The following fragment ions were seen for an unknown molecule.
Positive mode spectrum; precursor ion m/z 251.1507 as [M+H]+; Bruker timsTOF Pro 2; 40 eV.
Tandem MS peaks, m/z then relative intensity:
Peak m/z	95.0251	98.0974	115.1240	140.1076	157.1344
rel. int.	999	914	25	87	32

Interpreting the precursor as [M+H]+ gives M = 251.1507 - 1.0073, i.e. 250.1434 Da.
Neutral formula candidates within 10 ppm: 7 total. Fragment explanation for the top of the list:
C12H18N4O2 +1.8 ppm, 100%
C9H19FN4O3 -2.8 ppm, 100%
C10H23N2O3P -4.8 ppm, 100%
Result: C12H18N4O2 (+1.8 ppm, RDBE 6). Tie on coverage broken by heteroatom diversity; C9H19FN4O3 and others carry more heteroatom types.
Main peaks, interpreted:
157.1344 C8H17N2O+, loss of C4H2N2O
140.1076 C8H14NO+, loss of C4H5N3O
98.0974 C6H12N+, loss of C6H7N3O2
95.0251 C4H3N2O+, loss of C8H16N2O
Fragment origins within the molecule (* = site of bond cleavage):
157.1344 *NCC1CCN(C(C)=O)CC1
140.1076 *CC1CCN(C(C)=O)CC1
98.0974 *CC1CCN(*)CC1
95.0251 *C(=O)c1cn[nH]c1
Taken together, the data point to CC(=O)N1CCC(CNC(=O)c2cn[nH]c2)CC1 (C12H18N4O2).
